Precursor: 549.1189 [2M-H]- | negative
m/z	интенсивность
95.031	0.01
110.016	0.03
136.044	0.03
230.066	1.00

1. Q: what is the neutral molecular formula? C11H14FNO4S
2. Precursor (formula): C22H27F2N2O8S2-
3. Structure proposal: CCN(CC)S(=O)(=O)c1ccc(F)c(C(=O)O)c1
4. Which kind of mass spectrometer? Bruker timsTOF Pro 2
5. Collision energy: 40 eV
6. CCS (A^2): 211.3
